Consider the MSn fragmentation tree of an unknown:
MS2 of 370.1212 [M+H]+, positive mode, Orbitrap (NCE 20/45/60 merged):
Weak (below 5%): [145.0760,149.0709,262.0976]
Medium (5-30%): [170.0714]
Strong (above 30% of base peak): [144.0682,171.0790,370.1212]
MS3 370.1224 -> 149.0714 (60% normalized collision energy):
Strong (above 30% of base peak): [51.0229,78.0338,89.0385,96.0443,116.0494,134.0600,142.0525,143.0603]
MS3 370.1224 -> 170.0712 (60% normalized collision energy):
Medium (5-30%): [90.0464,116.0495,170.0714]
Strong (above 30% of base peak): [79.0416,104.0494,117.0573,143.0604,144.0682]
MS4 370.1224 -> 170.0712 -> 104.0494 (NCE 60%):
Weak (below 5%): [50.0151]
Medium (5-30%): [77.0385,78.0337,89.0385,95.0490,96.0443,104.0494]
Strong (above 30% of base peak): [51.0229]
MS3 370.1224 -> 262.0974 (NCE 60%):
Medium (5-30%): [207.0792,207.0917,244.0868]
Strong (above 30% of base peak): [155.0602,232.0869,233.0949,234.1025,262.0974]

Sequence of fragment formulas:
C19H20N3O3S+ -(C9H12O3S)-> C10H8N3+
{"formula": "C19H19N3O3S", "smiles": "CCCOc1ccc(S(=O)(=O)Nc2cccc(-c3cccnc3)n2)cc1"}
